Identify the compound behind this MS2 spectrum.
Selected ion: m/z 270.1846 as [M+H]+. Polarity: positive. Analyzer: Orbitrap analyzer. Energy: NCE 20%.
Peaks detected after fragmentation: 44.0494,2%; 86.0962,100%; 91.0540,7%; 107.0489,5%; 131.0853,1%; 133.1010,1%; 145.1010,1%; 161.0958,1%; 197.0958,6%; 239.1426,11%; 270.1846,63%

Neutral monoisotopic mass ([M+H]+): 270.1846 - 1.0073 = 269.1773 Da
Note: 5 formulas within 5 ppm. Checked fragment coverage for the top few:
C8H21F2N7O -0.9 ppm, 91%
C18H23NO -2.4 ppm, 100%
C10H25ClFN5 -3.4 ppm, 87%
Result: C18H23NO explains the most MS/MS signal at -2.4 ppm, RDBE 8.
Fragment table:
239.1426 C17H19O+, loss of methylamine (CH5N)
197.0958 C14H13O+, loss of C4H11N
107.0489 C7H7O+, loss of C11H17N
91.0540 C7H7+, loss of C11H17NO; benzyl/tropylium
86.0962 C5H12N+, loss of C13H12O
Product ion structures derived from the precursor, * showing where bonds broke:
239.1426 *CCCCOc1ccccc1Cc1ccccc1
197.0958 *COc1ccccc1Cc1ccccc1
91.0540 *Cc1ccccc1
86.0962 *CCCCNC
Final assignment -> Bifemelane, C18H23NO, CNCCCCOc1ccccc1Cc1ccccc1
Into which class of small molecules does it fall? Benzene and substituted derivatives / Diphenylmethanes
